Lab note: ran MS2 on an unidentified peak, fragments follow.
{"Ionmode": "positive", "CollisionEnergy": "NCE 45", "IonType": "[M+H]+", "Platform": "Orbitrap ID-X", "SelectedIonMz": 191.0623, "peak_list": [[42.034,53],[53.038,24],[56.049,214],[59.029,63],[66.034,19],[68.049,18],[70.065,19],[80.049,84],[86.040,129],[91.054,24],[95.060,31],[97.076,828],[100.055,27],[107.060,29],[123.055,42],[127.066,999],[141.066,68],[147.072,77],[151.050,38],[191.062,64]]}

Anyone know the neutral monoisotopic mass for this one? 190.0554. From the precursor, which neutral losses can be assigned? CO2 (carbon dioxide) to 147.072. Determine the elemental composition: C7H8F2N2O2. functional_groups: carboxylic acid; pyrazole. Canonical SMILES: Cc1nn(C)c(C(F)F)c1C(=O)O. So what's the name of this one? 5-(difluoromethyl)-1,3-dimethyl-1H-pyrazole-4-carboxylic acid.
